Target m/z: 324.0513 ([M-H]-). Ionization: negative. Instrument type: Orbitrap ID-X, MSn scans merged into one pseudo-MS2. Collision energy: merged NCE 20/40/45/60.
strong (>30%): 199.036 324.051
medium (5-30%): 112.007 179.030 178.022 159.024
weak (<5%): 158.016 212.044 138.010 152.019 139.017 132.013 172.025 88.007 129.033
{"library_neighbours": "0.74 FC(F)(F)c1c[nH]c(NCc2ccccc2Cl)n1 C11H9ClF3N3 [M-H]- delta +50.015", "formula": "C15H11ClF3N3", "fragments": "212.044 C9H5F3N3-, 178.022 C8H2F2N3-, 158.016 C8HFN3-", "groups": "benzene ring, imidazole, trifluoromethyl, aryl chloride", "smiles": "Nc1nc2cc(C(F)(F)F)ccc2n1Cc1ccc(Cl)cc1"}
